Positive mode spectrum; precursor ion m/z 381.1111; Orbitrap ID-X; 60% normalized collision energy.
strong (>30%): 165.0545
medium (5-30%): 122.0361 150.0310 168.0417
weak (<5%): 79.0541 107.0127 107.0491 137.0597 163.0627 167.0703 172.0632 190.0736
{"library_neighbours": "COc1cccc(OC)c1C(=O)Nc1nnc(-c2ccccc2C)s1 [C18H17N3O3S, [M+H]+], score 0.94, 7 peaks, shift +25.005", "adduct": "[M+H]+", "candidate_formulas": "C11H18F5N4O3P (+0.4 ppm), C17H20N2O6S (-1.0 ppm), C13H24F3O5PS (+1.1 ppm), C17H18ClFN4O3 (-3.5 ppm), C18H21O7P (+3.5 ppm); 79 CHNOPSFCl formulas within 5 ppm", "formula": "C17H20N2O6S", "precursor_ion": "C17H21N2O6S+", "fragments": "165.0545 C9H9O3+, 163.0627 C9H9NO2+, 150.0310 C8H6O3+, 122.0361 C7H6O2+", "class": "Amino acids, peptides, and analogues", "np_class": "Amino acids and Peptides / β-lactams / Penicillins", "smiles": "COc1cccc(OC)c1C(=O)NC1C(=O)N2C1SC(C)(C)C2C(=O)O", "name": "methicillin"}
